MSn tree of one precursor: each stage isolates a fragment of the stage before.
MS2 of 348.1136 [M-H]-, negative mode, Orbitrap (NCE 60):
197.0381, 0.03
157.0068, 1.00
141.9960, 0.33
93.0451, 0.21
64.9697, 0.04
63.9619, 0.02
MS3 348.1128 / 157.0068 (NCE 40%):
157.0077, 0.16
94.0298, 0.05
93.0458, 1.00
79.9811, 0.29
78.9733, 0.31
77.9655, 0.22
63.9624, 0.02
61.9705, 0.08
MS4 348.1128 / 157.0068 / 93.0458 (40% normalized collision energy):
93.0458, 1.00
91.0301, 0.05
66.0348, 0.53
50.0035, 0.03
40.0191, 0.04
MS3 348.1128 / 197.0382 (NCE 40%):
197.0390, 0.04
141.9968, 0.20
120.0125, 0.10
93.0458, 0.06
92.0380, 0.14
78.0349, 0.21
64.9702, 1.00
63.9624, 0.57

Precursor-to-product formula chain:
C15H18N5O3S-, minus C10H13N3O gives C5H5N2O2S-, minus O2S gives C5H5N2-
C15H18N5O3S-, minus C7H9N3O gives C8H9N2O2S-
Formula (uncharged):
C15H19N5O3S
What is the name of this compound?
N-[1-(3-ETHOXYPYRAZIN-2-YL)PYRROLIDIN-3-YL]PYRIDINE-3-SULFONAMIDE
Annotation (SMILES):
CCOc1nccnc1N1CCC(NS(=O)(=O)c2cccnc2)C1
